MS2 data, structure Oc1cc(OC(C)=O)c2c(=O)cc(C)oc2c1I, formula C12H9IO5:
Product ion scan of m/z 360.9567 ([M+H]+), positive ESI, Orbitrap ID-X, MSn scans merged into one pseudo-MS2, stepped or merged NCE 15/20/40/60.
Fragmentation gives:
s >30%: m/z 164.0469, 318.9461
m 5-30%: m/z 146.0363, 163.0391, 192.0419
w <5%: m/z 118.0414, 135.0442, 136.0520, 145.0285, 178.0263, 207.0291
